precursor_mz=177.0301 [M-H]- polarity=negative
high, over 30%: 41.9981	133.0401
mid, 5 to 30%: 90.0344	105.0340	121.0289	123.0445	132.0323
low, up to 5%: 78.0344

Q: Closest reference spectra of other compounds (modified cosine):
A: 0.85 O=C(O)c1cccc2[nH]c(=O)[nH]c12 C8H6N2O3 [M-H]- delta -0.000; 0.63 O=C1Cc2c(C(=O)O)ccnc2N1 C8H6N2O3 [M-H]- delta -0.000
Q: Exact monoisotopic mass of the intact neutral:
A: 178.0378
Q: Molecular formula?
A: C8H6N2O3
Q: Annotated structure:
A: O=C(O)c1ccc2[nH][nH]c(=O)c2c1
Q: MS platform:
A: Orbitrap ID-X
Q: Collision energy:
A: NCE 60
